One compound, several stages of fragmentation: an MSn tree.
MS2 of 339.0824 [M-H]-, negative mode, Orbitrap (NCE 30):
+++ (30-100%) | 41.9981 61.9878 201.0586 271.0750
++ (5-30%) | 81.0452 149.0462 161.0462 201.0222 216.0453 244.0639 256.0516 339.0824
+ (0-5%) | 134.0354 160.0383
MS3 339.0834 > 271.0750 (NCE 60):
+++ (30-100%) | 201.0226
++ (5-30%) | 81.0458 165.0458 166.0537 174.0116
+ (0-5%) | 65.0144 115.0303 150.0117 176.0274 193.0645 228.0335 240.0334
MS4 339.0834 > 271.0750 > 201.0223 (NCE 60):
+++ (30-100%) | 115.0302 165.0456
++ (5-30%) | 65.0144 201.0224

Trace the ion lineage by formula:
C15H14ClF2N4O- -(CH2F2O)-> C14H12ClN4-
1. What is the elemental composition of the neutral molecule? C15H15ClF2N4O
2. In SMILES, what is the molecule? Cn1ncc(NC(=O)N2CC(c3ccc(Cl)cc3)C2)c1C(F)F
